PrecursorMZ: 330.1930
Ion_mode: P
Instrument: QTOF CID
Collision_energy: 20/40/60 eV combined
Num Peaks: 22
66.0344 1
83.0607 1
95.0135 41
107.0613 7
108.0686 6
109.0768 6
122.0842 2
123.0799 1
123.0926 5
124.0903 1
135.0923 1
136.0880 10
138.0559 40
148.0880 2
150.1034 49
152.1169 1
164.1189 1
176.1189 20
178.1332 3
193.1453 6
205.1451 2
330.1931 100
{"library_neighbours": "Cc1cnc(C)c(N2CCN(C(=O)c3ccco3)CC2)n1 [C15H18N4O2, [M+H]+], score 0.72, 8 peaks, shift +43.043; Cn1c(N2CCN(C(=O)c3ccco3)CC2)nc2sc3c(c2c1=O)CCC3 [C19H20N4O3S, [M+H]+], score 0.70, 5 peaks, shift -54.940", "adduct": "[M+H]+", "neutral_mass": "329.1852", "candidate_formulas": "C17H23N5O2 (+1.7 ppm), C13H28FNO7 (+2.3 ppm), C9H27N7O4S (+3.6 ppm), C12H29FN3O4P (-6.8 ppm), C10H28FN7S2 (+7.8 ppm); 26 CHNOPSFCl formulas within 10 ppm", "formula": "C17H23N5O2", "fragments": "150.1034 C8H12N3+, 138.0559 C7H8NO2+, 95.0135 C5H3O2+", "smiles": "Cc1cc(N2CCN(CCNC(=O)c3ccco3)CC2)nc(C)n1"}
